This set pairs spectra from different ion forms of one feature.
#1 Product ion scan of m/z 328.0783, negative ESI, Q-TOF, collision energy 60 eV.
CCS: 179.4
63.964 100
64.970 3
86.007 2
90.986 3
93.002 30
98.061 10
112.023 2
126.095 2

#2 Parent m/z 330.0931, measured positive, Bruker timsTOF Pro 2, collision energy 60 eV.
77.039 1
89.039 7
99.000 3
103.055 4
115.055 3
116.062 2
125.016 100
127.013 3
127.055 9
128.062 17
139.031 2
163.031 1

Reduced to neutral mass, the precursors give 329.0856 from 328.0783 as [M-H]-; 329.0858 from 330.0931 as [M+H]+.
Deduce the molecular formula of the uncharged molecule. C15H20ClNO3S
Peak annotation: from the [M+H]+ precursor, 128.062 C10H8+; 127.055 C10H7+; 125.016 C7H6Cl+; 103.055 C8H7+; 89.039 C7H5+
Canonical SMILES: CC1C(NC(=O)CCCc2ccc(Cl)cc2)CCS1(=O)=O
